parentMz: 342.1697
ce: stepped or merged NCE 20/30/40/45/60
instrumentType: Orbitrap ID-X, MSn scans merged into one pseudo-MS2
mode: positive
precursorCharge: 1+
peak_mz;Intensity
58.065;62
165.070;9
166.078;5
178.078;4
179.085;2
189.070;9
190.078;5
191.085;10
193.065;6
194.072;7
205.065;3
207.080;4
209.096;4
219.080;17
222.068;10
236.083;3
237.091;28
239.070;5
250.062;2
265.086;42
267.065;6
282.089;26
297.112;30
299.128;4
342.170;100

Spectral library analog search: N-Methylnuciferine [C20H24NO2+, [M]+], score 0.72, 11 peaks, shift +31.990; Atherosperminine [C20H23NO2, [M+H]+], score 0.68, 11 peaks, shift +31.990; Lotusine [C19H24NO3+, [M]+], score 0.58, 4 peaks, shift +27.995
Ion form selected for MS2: [M]+
Assigned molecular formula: C20H24NO4+
Is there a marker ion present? 58.065 = dimethyliminium
Which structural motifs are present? phenol; methoxy; quaternary ammonium; benzene ring
Canonical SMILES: COc1ccc2c(c1O)-c1c(O)c(OC)cc3c1C(C2)[N+](C)(C)CC3
Proper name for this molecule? Magnoflorine
Reported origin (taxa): Thalictrum minus, Phellodendron amurense, among others
